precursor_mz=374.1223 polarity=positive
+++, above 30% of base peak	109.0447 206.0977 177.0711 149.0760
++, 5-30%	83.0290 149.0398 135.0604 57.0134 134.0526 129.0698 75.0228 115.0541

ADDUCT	[M+H]+
CANDIDATE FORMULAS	C20H20FNO3S (+0.6 ppm), C17H21F2NO4S (-2.4 ppm), C15H15F4N5O2 (-3.1 ppm), C14H16N9O2P (-3.8 ppm); 54 CHNOPSFCl formulas within 5 ppm
FORMULA	C20H20FNO3S
FRAGMENTS	206.0977 C12H13FNO+, 177.0711 C11H10FO+, 149.0760 C10H10F+, 149.0398 C9H6FO+, 109.0447 C7H6F+
RDBE	11
SMILES	CC(=O)Oc1cc2c(s1)CCN(C(C(=O)C1CC1)c1ccccc1F)C2
NAME	Prasugrel
INSTRUMENT	Orbitrap ID-X, MSn scans merged into one pseudo-MS2
COLLISION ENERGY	NCE 20/30/40/60 merged
